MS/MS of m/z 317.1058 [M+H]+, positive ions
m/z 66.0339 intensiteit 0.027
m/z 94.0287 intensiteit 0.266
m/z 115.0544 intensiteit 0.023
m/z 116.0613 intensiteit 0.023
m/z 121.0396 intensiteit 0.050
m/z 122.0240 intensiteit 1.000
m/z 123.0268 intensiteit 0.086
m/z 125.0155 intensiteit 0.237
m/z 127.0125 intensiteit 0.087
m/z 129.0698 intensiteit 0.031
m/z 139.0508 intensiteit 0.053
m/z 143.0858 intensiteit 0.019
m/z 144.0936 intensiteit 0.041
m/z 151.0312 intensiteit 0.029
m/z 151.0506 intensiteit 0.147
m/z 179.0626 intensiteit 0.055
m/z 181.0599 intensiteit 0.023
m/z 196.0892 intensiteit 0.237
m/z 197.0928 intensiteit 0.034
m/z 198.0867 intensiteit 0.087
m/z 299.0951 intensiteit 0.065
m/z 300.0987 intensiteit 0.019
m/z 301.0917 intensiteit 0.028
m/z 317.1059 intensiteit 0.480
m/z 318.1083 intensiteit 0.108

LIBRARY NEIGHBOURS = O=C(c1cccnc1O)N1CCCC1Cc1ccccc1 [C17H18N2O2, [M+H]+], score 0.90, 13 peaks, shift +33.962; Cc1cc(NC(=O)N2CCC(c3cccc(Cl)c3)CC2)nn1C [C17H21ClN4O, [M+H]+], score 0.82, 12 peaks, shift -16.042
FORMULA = C17H17ClN2O2
FRAGMENTS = 196.0892 C11H15ClN+, 122.0240 C6H4NO2+, 94.0287 C5H4NO+
NAME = 3-{2-[(2-chlorophenyl)methyl]pyrrolidine-1-carbonyl}pyridin-2-ol
SMILES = c1ccnc(O)c1C(=O)N1CCCC1Cc1ccccc1Cl
INSTRUMENT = Bruker timsTOF Pro 2
COLLISION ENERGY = 20/40/60 eV combined
CCS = 165.0
